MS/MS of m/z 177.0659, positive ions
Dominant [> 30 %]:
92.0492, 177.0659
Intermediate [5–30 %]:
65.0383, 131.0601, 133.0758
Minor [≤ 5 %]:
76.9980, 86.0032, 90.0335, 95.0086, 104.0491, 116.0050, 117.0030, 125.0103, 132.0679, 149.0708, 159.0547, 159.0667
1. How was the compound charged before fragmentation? [M+H]+
2. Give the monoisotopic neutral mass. 176.0586
3. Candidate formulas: C9H8N2O2 (+0.3 ppm)
4. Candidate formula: C9H8N2O2
5. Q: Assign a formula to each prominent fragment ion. 133.0758 C8H9N2+, 131.0601 C8H7N2+
6. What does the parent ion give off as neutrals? CO2 (carbon dioxide) to 133.0758; CH2O2 (formic acid (or H2O + CO)) to 131.0601
7. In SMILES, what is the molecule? Cc1nc2ccc(C(=O)O)cc2[nH]1
8. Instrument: Orbitrap ID-X
9. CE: stepped or merged NCE 20/45/60
